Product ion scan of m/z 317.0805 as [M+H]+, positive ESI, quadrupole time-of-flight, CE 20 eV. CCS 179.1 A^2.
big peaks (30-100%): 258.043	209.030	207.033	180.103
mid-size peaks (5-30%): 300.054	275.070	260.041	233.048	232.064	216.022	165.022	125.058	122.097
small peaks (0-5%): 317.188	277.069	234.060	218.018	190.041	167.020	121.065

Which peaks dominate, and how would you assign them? 275.070 C13H12ClN4O+; 233.048 C12H10ClN2O+; 216.022 C12H7ClNO+; 207.033 C10H8ClN2O+; 165.022 C8H6ClN2+
Provide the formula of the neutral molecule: C15H13ClN4O2
Can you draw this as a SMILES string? Cc1nc(C(NC(=O)c2ccc[nH]2)c2ccc(Cl)cc2)no1
